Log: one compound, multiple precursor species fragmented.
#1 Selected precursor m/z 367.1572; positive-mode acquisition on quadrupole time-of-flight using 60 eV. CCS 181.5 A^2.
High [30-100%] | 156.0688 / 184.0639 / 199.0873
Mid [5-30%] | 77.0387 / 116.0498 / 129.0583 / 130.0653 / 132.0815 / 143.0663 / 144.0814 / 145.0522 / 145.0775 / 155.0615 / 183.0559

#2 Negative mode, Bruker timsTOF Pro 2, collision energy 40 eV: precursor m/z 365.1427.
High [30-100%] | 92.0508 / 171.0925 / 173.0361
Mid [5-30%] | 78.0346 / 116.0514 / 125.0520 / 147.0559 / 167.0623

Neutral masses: 366.1499 from 367.1572 as [M+H]+; 366.1500 from 365.1427 as [M-H]-.
{"formula": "C20H19FN4O2", "fragments": "from the [M-H]- precursor, 173.0361 C9H5N2O2-, 171.0925 C11H11N2-, 167.0623 C8H8FN2O-, 92.0508 C6H6N-, 78.0346 C5H4N-", "smiles": "CCc1c(C(=O)Nc2ccc(F)c(NC(C)=O)c2)cnn1-c1ccccc1"}
